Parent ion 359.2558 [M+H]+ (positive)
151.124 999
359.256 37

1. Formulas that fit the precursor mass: C11H32ClFN10 (+0.4 ppm), C19H30N6O (+1.2 ppm), C17H35N4O2P (-3.5 ppm), C18H34N2O5 (+4.9 ppm); 19 CHNOPSFCl formulas within 10 ppm
2. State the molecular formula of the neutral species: C19H30N6O
3. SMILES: CN1C(=O)CC(CNCc2cn(C)nc2C(C)(C)C)C1c1nccn1C
4. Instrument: Bruker timsTOF Pro 2
5. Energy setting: 20 eV
6. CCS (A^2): 190.3
